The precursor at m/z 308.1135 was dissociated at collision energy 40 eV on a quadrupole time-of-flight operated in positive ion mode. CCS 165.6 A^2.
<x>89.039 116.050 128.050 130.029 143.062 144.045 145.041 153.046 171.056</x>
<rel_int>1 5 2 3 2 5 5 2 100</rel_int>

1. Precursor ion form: [M+H]+
2. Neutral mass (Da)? 307.1069
3. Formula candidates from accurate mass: C16H13N5O2 (-2.3 ppm), C10H18ClF4N3O (-4.0 ppm), C10H18ClN5O4 (+4.9 ppm), C9H19F2NO8 (-5.4 ppm), C12H21NO6S (-8.9 ppm); 36 CHNOPSFCl formulas within 10 ppm
4. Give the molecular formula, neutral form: C16H13N5O2
5. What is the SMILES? NC(=O)c1cccc(NC(=O)c2ccccc2-n2cccn2)n1
